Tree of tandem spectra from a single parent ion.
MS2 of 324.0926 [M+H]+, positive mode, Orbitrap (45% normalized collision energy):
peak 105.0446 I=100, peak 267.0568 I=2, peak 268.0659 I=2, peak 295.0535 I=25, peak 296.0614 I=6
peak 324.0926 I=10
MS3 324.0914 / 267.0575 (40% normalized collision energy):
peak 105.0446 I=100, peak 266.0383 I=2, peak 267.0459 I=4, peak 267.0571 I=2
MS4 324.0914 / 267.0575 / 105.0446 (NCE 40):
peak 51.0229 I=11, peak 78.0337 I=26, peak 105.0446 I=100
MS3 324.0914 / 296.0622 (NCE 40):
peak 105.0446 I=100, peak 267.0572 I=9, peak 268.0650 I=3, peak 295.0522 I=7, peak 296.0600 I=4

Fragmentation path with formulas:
C16H14N5OS+, minus C2H4 gives C14H10N5OS+
Formula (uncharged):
C16H13N5OS
Compound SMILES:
CCOc1ccccc1-c1nn2c(-c3ccncc3)nnc2s1
